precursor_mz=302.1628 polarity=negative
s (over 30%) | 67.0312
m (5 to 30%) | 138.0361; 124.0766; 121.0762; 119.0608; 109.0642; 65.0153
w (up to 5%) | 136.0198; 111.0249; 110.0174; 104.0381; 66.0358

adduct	[M-H]-
neutral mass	303.1695
formula	C15H21N5O2
fragments	119.0608 C7H7N2-, 67.0312 C3H3N2-, 65.0153 C3HN2-
groups	amide; pyrazole
smiles	CCc1cc(NC(=O)c2ccnn2C2CCOCC2)n(C)n1
instrument	Bruker timsTOF Pro 2
collision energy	60 eV
ccs	177.9
